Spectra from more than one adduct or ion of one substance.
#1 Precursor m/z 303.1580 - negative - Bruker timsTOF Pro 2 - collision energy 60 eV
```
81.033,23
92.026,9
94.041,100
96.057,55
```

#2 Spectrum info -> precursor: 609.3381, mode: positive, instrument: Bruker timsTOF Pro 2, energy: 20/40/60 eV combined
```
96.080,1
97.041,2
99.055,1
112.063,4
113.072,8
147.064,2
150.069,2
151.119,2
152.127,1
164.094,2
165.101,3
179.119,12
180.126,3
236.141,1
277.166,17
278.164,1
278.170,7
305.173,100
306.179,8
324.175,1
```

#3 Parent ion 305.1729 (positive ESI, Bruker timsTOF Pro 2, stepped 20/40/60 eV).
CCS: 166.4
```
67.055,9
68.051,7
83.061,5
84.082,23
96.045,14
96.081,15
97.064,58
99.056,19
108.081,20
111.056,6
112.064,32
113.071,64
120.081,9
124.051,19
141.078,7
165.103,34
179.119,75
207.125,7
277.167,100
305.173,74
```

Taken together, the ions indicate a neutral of 304.1653 from 303.1580 as [M-H]-; 304.1654 from 609.3381 as [2M+H]+; 304.1656 from 305.1729 as [M+H]+.
Formula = C14H20N6O2
Fragments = from the [2M+H]+ precursor, 305.173 C14H21N6O2+, 113.072 C5H9N2O+
Smiles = C1CCC(NC(=O)Cc2cnnn2C)C1Oc1cnn(C)c1
Name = 2-(1-methyl-1H-1,2,3-triazol-5-yl)-N-[(1S,2R)-2-[(1-methyl-1H-pyrazol-4-yl)oxy]cyclopentyl]acetamide
